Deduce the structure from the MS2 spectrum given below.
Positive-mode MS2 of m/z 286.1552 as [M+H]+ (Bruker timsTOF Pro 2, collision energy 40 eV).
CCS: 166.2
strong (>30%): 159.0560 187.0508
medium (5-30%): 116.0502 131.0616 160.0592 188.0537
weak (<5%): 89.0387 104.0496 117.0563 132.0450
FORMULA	C16H19N3O2
GROUPS	amide, benzene ring, imidazole
NAME	1-[3-(azepane-1-carbonyl)phenyl]-2,3-dihydro-1H-imidazol-2-one
SMILES	O=C(c1cccc(-n2cc[nH]c2=O)c1)N1CCCCCC1
